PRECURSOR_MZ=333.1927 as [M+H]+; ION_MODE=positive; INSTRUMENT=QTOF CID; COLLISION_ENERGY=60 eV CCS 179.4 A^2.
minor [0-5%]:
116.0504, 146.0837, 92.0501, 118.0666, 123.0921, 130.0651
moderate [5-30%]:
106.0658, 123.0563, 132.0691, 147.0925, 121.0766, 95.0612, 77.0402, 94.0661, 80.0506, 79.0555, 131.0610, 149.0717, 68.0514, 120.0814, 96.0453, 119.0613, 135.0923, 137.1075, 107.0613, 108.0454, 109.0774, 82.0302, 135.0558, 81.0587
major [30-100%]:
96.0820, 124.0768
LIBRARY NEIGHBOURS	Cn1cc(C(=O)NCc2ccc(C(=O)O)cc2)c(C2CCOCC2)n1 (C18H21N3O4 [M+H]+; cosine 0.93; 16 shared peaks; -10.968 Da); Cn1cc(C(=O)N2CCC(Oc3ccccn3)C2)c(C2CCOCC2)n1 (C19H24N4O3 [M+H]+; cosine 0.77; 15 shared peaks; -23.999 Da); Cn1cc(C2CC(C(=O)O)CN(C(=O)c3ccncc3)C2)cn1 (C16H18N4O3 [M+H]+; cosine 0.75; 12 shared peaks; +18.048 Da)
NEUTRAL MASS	332.1848
FORMULA	C17H24N4O3
GROUPS	amide; lactam; pyrazole
SMILES	Cn1cc(C(=O)NC2CC(=O)N(C3CC3)C2)c(C2CCOCC2)n1
